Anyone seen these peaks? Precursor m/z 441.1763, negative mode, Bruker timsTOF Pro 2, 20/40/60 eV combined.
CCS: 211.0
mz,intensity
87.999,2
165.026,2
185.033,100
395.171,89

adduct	[M+HCOO]-
neutral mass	396.1773
formula	C19H23F3N4O2
neutral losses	CH2O2 (formic acid from the adduct) to 395.171
smiles	c1(C(=O)NCC2(N3CCCC3)CCOCC2)ccc2nc(C(F)(F)F)cn2c1
